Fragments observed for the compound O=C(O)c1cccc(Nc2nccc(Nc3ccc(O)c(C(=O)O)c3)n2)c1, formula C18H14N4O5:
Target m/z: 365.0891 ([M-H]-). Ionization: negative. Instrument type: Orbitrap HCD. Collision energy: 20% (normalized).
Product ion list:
dominant (30-100%): m/z 277.1076 321.0971 365.0868
minor (0-5%): m/z 117.0449
